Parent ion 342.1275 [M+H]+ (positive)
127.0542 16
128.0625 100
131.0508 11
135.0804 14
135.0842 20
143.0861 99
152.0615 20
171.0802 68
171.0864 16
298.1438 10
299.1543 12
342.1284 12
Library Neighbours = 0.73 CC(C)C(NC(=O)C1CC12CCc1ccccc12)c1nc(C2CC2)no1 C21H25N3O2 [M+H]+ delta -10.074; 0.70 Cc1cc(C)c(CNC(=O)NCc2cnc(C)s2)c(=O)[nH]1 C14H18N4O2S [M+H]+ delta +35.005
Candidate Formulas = C18H19N3O2S (+1.2 ppm), C16H24NO3PS (-3.6 ppm), C9H18F2N7O3P (+7.5 ppm); 62 CHNOPSFCl formulas within 10 ppm
Formula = C18H19N3O2S
Fragments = 171.0802 C12H11O+, 143.0861 C11H11+, 128.0625 C10H8+, 127.0542 C10H7+
Groups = urea, benzene ring, furan, thiazole
Name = 1-[(1-benzofuran-2-yl)(cyclopropyl)methyl]-3-methyl-3-[(1,3-thiazol-2-yl)methyl]urea
Smiles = CN(Cc1nccs1)C(=O)NC(c1cc2ccccc2o1)C1CC1
Instrument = Bruker timsTOF Pro 2
Collision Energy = stepped 20/40/60 eV
Ccs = 173.8
